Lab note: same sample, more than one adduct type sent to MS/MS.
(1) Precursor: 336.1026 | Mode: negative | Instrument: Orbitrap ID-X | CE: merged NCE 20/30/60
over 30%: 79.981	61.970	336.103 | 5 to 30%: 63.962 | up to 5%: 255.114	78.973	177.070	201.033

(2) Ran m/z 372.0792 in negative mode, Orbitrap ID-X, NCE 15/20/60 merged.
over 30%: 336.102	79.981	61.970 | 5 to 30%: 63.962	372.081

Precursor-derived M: 337.1099 from 336.1026 as [M-H]-; 337.1098 from 372.0792 as [M+Cl]-.
- Neutral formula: C15H19N3O4S
- Assign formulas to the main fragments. from the [M-H]- precursor, 79.981 H2NO2S-, 63.962 O2S-, 61.970 NOS-
- Enter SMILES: NS(=O)(=O)C1CCN(C(=O)c2ccc(C(=O)NC3CC3)cc2)C1
